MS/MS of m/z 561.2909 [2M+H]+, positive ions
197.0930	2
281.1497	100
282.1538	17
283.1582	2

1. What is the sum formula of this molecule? C14H20N2O4
2. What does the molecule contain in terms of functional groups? carboxylic acid; amide; piperidine
3. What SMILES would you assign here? CCCCC(=O)N1CCC(c2cc(C(=O)O)on2)CC1
4. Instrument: Bruker timsTOF Pro 2
5. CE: 20 eV
6. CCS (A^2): 237.3
